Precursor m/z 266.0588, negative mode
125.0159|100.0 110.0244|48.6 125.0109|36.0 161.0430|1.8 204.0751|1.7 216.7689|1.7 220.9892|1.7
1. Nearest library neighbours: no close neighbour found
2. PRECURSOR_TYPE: [M-H]-
3. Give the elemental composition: C13H14ClNO3
4. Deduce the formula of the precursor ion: C13H13ClNO3-
5. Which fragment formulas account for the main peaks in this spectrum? 125.0159 C7H6Cl-; 125.0109 C5H3NO3-; 110.0244 C5H4NO2-
6. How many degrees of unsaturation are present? 7
7. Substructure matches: carboxylic acid; amide; benzene ring; aryl chloride
8. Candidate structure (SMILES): O=C(O)C1CC1C(=O)NCCc1ccccc1Cl
9. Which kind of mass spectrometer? Bruker timsTOF Pro 2
10. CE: 60 eV
11. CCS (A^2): 170.2
